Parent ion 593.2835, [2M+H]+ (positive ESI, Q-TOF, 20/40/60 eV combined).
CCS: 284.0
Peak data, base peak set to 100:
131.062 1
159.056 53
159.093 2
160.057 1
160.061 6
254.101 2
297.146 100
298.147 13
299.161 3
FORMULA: C15H16N6O
SMILES: Cc1nnc2n1CCN(C(=O)c1cn3c(C)cccc3n1)C2
